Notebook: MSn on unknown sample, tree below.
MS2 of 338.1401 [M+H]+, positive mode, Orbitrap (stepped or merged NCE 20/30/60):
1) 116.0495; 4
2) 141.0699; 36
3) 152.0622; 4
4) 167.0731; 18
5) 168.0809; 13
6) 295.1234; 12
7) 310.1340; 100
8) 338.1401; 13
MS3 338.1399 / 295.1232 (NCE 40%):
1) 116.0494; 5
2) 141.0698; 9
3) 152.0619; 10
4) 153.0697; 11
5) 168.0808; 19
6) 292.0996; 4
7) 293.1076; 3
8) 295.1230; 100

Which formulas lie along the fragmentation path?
C21H16N5+, minus HN3 gives C21H15N2+
FORMULA: C21H15N5
SMILES: c1cc(-c2ccccc2)ccc1-n1nnnc1-c1c[nH]c2ccccc12
